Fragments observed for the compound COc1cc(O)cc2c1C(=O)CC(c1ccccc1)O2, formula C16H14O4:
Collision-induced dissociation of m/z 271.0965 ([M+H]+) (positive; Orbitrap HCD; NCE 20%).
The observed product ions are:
Strong: 271.0971 [C16H15O4+]	167.0341 [C8H7O4+]
Medium: 131.0493 [C9H7O+]
Weak: 229.0865 [C14H13O3+]
